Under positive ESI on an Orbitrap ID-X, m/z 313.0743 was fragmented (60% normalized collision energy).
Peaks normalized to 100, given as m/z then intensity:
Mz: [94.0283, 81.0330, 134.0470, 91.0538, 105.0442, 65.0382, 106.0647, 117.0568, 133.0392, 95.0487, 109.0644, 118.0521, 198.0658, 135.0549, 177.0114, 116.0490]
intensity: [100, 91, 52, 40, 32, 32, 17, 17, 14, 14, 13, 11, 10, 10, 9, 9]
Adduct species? [M+H]+. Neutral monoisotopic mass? 312.0681. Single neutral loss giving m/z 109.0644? C8H4N4OS. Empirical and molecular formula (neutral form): C15H12N4O2S. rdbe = 12. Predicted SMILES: CCOc1cccc(-c2nn3c(-c4ccco4)nnc3s2)c1.
